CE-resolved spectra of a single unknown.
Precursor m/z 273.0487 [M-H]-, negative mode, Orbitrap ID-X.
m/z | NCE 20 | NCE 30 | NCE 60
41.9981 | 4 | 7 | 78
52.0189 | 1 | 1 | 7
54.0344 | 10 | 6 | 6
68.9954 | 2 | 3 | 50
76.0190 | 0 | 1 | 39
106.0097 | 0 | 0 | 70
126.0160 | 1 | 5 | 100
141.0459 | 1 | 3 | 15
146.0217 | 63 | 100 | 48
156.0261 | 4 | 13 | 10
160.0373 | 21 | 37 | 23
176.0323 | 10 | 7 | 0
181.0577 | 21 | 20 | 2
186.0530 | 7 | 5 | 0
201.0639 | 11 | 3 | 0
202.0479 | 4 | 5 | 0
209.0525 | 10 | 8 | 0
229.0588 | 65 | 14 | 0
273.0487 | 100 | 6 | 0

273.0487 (C11H8F3N2O3-) dominates at low energy and 126.0160 (C6H2F2N-) at high energy.
1. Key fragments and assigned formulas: 229.0588 C10H8F3N2O-; 201.0639 C9H8F3N2-; 181.0577 C9H7F2N2-; 156.0261 C7H4F2NO-; 146.0217 C6H3F3N-; 141.0459 C9H5N2-; 126.0160 C6H2F2N-; 106.0097 C6HFN-
2. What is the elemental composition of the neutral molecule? C11H9F3N2O3
3. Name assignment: 1-[5-(trifluoromethyl)pyridine-2-amido]cyclopropane-1-carboxylic acid
4. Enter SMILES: O=C(NC1(C(=O)O)CC1)c1ccc(C(F)(F)F)cn1
